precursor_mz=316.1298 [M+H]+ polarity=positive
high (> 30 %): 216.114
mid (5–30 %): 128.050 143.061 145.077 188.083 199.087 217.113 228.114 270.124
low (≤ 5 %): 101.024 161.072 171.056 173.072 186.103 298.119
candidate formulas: C16H17N3O4 (+2.0 ppm), C17H18FN3S (+6.3 ppm), C7H16F3N9S (+7.5 ppm), C13H21N3O4S (-8.7 ppm); 43 CHNOPSFCl formulas within 10 ppm
formula: C16H17N3O4
groups: carboxylic acid, amide, benzene ring, pyridine
smiles: CCNC(=O)c1cc(NC(=O)CCC(=O)O)nc2ccccc12
instrument: Bruker timsTOF Pro 2
collision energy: 40 eV
ccs: 176.9
